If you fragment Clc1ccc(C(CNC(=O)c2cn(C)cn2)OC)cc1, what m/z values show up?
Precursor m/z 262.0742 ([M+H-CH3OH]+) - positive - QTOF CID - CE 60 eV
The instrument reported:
Product m/z	rel. int.	annotation
38.004	0.03	C2N+
81.047	0.53
91.053	0.16	C7H7+
109.040	1.00	C5H5N2O+
CCS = 168.3
